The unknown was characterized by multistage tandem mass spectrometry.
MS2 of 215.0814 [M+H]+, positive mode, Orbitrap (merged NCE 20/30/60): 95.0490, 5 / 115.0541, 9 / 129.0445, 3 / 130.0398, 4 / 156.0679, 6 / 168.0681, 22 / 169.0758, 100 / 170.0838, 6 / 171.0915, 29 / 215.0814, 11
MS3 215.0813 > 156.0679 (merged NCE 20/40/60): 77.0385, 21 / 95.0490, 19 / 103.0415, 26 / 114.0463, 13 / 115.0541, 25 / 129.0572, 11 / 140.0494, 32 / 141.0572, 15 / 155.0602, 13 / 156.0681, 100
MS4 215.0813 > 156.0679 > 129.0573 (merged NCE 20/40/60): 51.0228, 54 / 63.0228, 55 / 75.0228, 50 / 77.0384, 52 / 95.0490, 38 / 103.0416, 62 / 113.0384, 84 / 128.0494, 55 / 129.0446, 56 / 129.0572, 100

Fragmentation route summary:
C12H11N2O2+ -(C2H3O2)-> C10H8N2+ -(CHN)-> C9H7N+
{"formula": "C12H10N2O2", "name": "3-cyclopropylquinoxaline-2-carboxylic acid", "smiles": "O=C(O)c1nc2ccccc2nc1C1CC1"}
